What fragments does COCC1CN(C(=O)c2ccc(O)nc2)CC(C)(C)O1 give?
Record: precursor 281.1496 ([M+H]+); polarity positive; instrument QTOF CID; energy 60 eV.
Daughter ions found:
# MAJOR [30-100%]
94.029 122.024
# MODERATE [5-30%]
66.034 78.034 84.081 124.039 70.029
# MINOR [0-5%]
106.029 95.013 79.018 151.050 67.018 82.065 80.050 136.074
